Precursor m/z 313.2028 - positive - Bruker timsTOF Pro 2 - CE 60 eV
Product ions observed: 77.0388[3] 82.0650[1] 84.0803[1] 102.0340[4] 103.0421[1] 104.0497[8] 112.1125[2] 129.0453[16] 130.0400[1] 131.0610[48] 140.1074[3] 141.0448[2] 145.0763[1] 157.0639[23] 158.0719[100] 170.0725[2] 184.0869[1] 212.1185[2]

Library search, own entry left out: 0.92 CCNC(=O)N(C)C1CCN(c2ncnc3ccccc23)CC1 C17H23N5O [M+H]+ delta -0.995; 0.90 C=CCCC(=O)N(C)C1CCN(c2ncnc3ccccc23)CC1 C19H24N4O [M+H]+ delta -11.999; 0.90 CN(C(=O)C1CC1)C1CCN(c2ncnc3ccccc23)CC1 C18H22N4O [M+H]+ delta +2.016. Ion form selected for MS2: [M+H]+. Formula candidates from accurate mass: C18H24N4O (+1.6 ppm), C13H24F4N4 (+5.8 ppm), C15H30F2O2S (+6.6 ppm), C15H28N4OS (-9.2 ppm); 20 CHNOPSFCl formulas within 10 ppm. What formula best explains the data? C18H24N4O. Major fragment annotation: 158.0719 C9H8N3+, 131.0610 C8H7N2+, 129.0453 C8H5N2+. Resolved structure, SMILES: CC1CN(C2CCN(c3ncnc4ccccc34)CC2)CCO1.
